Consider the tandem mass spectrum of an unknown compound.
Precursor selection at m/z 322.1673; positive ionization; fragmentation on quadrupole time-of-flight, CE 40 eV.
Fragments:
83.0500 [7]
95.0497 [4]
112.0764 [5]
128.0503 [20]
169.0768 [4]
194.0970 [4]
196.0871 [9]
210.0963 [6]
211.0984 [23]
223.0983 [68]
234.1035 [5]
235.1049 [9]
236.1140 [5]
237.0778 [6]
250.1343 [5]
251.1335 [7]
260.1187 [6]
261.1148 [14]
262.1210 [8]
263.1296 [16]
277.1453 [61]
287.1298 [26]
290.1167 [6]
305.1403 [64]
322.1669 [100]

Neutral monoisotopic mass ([M+H]+): 322.1673 - 1.0073 = 321.1600 Da
Within 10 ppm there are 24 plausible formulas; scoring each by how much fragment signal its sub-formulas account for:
C18H19N5O +3.3 ppm, 76%
C10H20F5N5O +3.8 ppm, 74%
C14H24FNO6 +3.9 ppm, 68%
Rather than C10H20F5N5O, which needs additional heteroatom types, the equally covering C18H19N5O is selected (+3.3 ppm, RDBE 12).
Interpretation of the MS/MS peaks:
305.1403 C18H17N4O+, loss of ammonia (H3N)
287.1298 C18H15N4+, loss of H5NO
277.1453 C17H17N4+, loss of formamide (or NH3 + CO) (CH3NO)
223.0983 C13H11N4+, loss of C5H9NO
211.0984 C12H11N4+, loss of C6H9NO
Identity: (3S,4S)-4-methyl-1-{5-phenylpyrazolo[1,5-a]pyrimidin-7-yl}pyrrolidine-3-carboxamide, C18H19N5O, structure CC1CN(c2cc(-c3ccccc3)nc3ccnn23)CC1C(N)=O.
